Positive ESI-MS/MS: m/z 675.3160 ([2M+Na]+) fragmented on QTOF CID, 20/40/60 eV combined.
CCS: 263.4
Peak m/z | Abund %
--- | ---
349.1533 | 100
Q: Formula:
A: C19H22N2O3
Q: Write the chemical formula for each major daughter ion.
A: 349.1533 C19H22N2NaO3+
Q: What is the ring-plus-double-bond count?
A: 10
